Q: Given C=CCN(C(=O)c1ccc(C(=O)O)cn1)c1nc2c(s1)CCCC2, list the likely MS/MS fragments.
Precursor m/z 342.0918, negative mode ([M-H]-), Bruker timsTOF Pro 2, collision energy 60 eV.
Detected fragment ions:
138.0387 999 C7H8NS-
222.0683 274
81.0469 229
110.0080 196 C5H4NS-
152.0415 164 C7H8N2S-
150.0250 110
149.0171 109 C7H5N2S-
151.0334 53 C7H7N2S-
193.0783 52
194.0748 47
111.0268 39
116.0517 36
CCS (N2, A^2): 192.7
